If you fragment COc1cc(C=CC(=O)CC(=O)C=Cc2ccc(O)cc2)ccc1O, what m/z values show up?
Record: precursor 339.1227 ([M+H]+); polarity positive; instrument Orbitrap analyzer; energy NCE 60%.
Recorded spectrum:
# +++, above 30% of base peak
147.0442, 145.0285, 119.0491, 117.0335, 91.0541
# ++, 5-30%
149.0598, 177.0549, 195.0809
